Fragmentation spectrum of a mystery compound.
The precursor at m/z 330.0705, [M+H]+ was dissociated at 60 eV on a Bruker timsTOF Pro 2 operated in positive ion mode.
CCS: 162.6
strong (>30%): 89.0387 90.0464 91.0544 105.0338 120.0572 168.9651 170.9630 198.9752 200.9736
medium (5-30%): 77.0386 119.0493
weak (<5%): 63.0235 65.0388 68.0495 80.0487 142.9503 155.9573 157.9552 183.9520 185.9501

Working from [M+H]+: M = 330.0705 - 1.0073 = 329.0632 Da.
Allowing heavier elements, C14H20BrNO3 fits at +1.7 ppm (RDBE 5).
Main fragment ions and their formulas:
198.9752 C8H8BrO+, loss of C6H13NO2
168.9651 C7H6Br+, loss of C7H15NO3
120.0572 C8H8O+, loss of C6H13BrNO2
119.0493 C8H7O+, loss of C6H14BrNO2
105.0338 C7H5O+, loss of C7H16BrNO2
91.0544 C7H7+, loss of C7H14BrNO3; benzyl/tropylium
90.0464 C7H6+, loss of C7H15BrNO3
89.0387 C7H5+, loss of C7H16BrNO3
77.0386 C6H5+, loss of C8H16BrNO3; phenyl
Final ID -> COc1ccc(Br)c(CN2CC(OC)CC2CO)c1 | C14H20BrNO3
